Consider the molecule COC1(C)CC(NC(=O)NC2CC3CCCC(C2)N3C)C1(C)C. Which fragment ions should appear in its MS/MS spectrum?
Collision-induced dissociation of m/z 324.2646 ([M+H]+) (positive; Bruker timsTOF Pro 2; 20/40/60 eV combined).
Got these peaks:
Large (30-100%) at m/z 324.265 [C18H34N3O2+], 181.134 [C10H17N2O+], 138.128 [C9H16N+].
Medium (5-30%) at m/z 79.055 [C6H7+], 81.070 [C6H9+], 70.065 [C4H8N+], 124.112 [C8H14N+].
Small (0-5%) at m/z 95.086 [C7H11+], 112.113 [C7H14N+], 82.066 [C5H8N+], 96.082 [C6H10N+], 97.089 [C6H11N+], 107.086 [C8H11+], 293.223 [C17H29N2O2+], 77.039 [C6H5+], 91.055 [C7H7+].
